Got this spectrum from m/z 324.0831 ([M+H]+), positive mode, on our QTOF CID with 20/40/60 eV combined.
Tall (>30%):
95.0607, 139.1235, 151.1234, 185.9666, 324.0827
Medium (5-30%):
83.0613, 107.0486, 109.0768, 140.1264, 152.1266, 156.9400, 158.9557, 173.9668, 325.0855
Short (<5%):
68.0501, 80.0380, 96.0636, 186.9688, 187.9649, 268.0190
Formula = C13H18BrN5
Smiles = CCCCn1cc(CNc2ncc(Br)cn2)c(C)n1
